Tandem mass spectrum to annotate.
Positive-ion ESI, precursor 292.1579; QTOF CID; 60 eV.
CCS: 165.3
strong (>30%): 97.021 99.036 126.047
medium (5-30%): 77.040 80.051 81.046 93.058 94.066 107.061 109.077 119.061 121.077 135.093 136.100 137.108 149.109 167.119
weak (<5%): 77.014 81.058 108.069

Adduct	[M+H]+
Formula	C14H18FN5O
Smiles	CCn1cc(C2OCCC2CNc2ncc(F)cn2)cn1
